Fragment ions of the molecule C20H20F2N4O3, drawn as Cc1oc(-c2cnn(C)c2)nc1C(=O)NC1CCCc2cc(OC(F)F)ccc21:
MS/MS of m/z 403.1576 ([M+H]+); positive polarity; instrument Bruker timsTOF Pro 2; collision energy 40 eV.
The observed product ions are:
109.0409 13
120.0554 21 C6H6N3+
129.0710 49
147.0810 22 C10H11O+
157.0644 13 C11H9O+
162.0674 17
186.0926 17
189.0794 17
190.0625 35
197.0773 100 C11H11F2O+
248.1202 20
335.1521 21
CCS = 277.9
